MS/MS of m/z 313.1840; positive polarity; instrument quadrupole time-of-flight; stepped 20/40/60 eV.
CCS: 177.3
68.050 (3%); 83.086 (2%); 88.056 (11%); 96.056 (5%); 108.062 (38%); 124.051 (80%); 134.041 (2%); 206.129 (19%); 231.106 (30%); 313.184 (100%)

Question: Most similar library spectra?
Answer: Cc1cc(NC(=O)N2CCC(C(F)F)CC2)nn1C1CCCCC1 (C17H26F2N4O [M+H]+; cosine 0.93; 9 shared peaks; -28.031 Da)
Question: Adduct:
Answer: [M+H]+
Question: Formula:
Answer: C15H22F2N4O
Question: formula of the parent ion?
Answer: C15H23F2N4O+
Question: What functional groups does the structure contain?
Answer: urea, pyrrolidine, pyrazole
Question: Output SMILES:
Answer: Cc1cc(NC(=O)N2CCC(F)(F)C2)nn1C1CCCCC1
